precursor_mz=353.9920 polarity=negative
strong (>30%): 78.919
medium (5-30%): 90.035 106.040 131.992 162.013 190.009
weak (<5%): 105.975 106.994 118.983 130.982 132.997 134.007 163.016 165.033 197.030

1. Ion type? [M-H]-
2. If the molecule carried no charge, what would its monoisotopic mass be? 354.9990
3. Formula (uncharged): C13H14BrN3O2S
4. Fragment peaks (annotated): 190.009 C8H4N3OS-; 162.013 C7H4N3S-; 131.992 C7H2NS-; 106.040 C5H4N3-; 78.919 Br-
5. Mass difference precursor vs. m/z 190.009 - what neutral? C5H9BrO
6. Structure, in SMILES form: C1CC1COCC(=O)Nc1cc(-c2ccc(Br)s2)n[nH]1
7. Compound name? N-[3-(5-bromothiophen-2-yl)-1H-pyrazol-5-yl]-2-(cyclopropylmethoxy)acetamide
8. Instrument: Bruker timsTOF Pro 2
9. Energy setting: 60 eV
10. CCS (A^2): 178.7
